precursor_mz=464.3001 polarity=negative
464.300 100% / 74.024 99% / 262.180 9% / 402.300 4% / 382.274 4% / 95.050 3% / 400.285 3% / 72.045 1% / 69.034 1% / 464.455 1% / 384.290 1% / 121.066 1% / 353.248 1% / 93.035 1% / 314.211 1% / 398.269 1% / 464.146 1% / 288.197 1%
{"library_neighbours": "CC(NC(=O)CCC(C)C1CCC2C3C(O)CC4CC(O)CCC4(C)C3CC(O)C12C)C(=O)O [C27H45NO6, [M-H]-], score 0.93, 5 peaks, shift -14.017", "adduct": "[M-H]-", "candidate_formulas": "C27H44FNO2S (-0.6 ppm), C30H43NOS (+1.8 ppm), C26H43NO6 (-3.6 ppm), C17H39F4N7O3 (+5.0 ppm); 20 CHNOPSFCl formulas within 5 ppm", "formula": "C26H43NO6", "precursor_ion": "C26H42NO6-", "class": "Steroids and steroid derivatives / Bile acids, alcohols and derivatives", "smiles": "CC(CCC(=O)NCC(=O)O)C1CCC2C3C(O)CC4CC(O)CCC4(C)C3CC(O)C12C", "name": "Glycocholic acid", "instrument": "Orbitrap ID-X, MSn scans merged into one pseudo-MS2", "collision_energy": "merged NCE 20/40/60"}
